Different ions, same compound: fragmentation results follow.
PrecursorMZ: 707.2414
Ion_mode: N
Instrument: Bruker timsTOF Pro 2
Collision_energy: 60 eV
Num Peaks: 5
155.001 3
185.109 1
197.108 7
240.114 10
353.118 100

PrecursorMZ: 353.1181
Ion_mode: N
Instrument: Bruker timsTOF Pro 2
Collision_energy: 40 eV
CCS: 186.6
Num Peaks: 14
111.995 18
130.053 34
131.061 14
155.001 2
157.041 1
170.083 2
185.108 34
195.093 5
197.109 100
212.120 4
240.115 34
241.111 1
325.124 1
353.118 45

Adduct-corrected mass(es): 354.1243 from 707.2414 as [2M-H]-; 354.1254 from 353.1181 as [M-H]-.
{"formula": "C19H19ClN4O", "fragments": "from the [M-H]- precursor, 240.115 C14H14N3O-, 197.109 C13H13N2-, 185.108 C12H13N2-, 130.053 C8H6N2-, 111.995 C5H3ClN-", "smiles": "O=C(c1ccncc1Cl)N1CCC(Cc2nc3ccccc3[nH]2)CC1"}
